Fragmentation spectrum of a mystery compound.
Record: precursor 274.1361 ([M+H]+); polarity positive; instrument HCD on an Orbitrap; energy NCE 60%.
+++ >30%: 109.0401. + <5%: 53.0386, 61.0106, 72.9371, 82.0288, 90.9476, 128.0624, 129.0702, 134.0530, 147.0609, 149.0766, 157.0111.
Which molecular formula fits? C15H16FN3O. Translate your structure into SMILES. c1nn(C)cc1C(=O)N1CCCC1c1cccc(F)c1.
